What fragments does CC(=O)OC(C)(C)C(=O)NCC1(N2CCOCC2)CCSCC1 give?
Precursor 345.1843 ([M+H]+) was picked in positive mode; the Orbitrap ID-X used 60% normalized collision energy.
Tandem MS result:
- +++, 30-100%: 113.0418 88.0755
- ++, 5-30%: 79.0540 43.0178 69.0333 170.0999 130.0684 59.0490 70.0649
- +, 0-5%: 85.0105 198.0948 86.0598 131.0524
